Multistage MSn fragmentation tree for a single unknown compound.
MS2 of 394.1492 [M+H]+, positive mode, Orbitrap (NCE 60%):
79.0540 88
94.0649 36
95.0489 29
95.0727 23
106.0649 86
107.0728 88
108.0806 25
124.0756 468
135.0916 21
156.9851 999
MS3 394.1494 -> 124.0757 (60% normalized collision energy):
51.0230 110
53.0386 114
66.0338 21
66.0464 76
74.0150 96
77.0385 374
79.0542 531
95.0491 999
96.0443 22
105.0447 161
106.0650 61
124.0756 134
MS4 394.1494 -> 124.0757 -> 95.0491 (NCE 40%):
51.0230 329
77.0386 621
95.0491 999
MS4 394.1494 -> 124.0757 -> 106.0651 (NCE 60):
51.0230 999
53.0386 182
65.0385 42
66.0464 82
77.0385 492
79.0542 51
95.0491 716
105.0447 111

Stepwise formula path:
C20H23ClF2N3O+ -(C13H13ClF2N2)-> C7H10NO+ -(CH3N)-> C6H7O+
C20H23ClF2N3O+ -(C13H13ClF2N2)-> C7H10NO+ -(H2O)-> C7H8N+
formula: C20H22ClF2N3O
name: Befiradol
smiles: Cc1ccc(CNCC2(F)CCN(C(=O)c3ccc(F)c(Cl)c3)CC2)nc1
